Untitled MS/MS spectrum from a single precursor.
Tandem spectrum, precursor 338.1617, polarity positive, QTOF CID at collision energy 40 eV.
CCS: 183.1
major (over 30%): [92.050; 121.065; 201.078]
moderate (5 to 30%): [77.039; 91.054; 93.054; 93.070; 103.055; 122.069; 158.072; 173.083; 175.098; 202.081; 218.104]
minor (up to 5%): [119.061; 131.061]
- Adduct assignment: [M+H]+
- Neutral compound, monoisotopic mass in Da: 337.1539
- State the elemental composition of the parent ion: C18H20N5O2+
- Major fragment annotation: 201.078 C10H9N4O+, 121.065 C8H9O+, 103.055 C8H7+, 93.070 C7H9+, 92.050 C6H6N+
- Fragment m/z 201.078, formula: C10H9N4O+
- Signature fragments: 91.054 = benzyl/tropylium; 77.039 = phenyl
- Proposed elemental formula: C18H19N5O2
- Compute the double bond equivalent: 12
- Please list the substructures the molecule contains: phenol; urea; benzene ring; pyridine; pyrazole
- Resolved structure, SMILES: CC(NC(=O)Nc1cnn(Cc2ccccn2)c1)c1cccc(O)c1
